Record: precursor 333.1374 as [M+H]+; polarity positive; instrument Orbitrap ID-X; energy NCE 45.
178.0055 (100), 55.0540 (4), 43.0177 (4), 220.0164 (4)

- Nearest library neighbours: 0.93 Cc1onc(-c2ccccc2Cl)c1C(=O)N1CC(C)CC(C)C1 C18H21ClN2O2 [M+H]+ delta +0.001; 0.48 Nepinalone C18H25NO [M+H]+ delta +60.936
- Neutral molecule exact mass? 332.1292
- Which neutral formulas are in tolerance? C18H21ClN2O2 (+2.9 ppm), C8H19ClF2N8O2 (+4.1 ppm), C11H23F3N4S2 (-4.5 ppm), C16H17FN4O3 (+5.0 ppm); 31 CHNOPSFCl formulas within 5 ppm
- What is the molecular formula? C18H21ClN2O2
- For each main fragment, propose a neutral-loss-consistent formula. 220.0164 C11H7ClNO2+, 178.0055 C9H5ClNO+, 55.0540 C4H7+
- Putative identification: 1-{[3-(2-chlorophenyl)-5-methyl-4-isoxazolyl]carbonyl}-2,6-dimethylpiperidine
- Annotation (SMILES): Cc1onc(-c2ccccc2Cl)c1C(=O)N1C(C)CCCC1C
